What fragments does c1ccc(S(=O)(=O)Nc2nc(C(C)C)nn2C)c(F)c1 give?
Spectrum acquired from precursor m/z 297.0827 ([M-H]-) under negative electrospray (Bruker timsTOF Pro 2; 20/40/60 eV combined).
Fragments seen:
95.0322 9
117.0460 28
138.0913 8
139.0986 11
209.0268 100
245.0139 9
250.0661 27
297.0834 99
CCS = 165.2
